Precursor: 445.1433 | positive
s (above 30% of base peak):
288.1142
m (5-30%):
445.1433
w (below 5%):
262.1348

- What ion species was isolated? [M+H]+
- Possible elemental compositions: C19H26Cl2F4N2O (+0.4 ppm), C22H22ClFN4O3 (-1.0 ppm), C19H25FN2O7S (-1.4 ppm), C20H26F2N2O3S2 (+1.6 ppm), C23H17FN6O3 (+3.2 ppm); 139 CHNOPSFCl formulas within 5 ppm
- Which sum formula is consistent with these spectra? C22H22ClFN4O3
- Annotated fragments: 288.1142 C15H15FN3O2+
- Proposed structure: COc1ccc(Cl)cc1NC(=O)N1CCCC(c2nnc(Cc3ccc(F)cc3)o2)C1
- Instrument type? Orbitrap ID-X
- Energy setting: NCE 20%
